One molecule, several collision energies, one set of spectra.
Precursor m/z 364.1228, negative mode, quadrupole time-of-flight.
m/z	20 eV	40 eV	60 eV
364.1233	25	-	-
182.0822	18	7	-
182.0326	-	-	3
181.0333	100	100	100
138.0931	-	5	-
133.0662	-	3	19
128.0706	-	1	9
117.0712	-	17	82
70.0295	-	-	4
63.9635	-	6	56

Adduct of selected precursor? [M-H]-. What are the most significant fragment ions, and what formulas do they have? 182.0822 C9H12NO3-; 181.0333 C9H9O2S-; 117.0712 C9H9-; 63.9635 O2S-. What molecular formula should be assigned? C18H23NO5S. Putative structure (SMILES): CC1(C(=O)O)CCN(C(=O)CCS(=O)(=O)c2ccc3c(c2)CCC3)C1.
